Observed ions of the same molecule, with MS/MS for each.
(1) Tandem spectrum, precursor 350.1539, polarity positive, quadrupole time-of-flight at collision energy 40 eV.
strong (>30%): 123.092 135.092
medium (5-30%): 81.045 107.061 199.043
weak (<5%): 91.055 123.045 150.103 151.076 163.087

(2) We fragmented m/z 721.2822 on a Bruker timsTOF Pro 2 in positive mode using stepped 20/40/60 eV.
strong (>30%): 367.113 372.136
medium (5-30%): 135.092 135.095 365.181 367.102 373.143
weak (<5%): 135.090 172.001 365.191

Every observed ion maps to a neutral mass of 349.1466 from 350.1539 as [M+H]+, 349.1465 from 721.2822 as [2M+Na]+.
Write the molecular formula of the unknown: C17H23N3O3S. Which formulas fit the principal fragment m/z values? from the [2M+Na]+ precursor, 372.136 C17H23N3NaO3S+; 135.092 C8H11N2+. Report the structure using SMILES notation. CCOc1ccc(S(=O)(=O)NCc2cnn3c2CCCC3)cc1C.
